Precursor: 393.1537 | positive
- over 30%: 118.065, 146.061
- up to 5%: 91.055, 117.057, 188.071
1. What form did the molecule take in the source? [M+H]+
2. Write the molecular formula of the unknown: C19H19F3N4O2
3. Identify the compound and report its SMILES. CC(=O)N1CCc2cc(C(=O)N3CCC(C(F)(F)F)n4nc(C)cc43)ccc21
4. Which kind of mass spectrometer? Bruker timsTOF Pro 2
5. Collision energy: 60 eV
6. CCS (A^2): 193.1
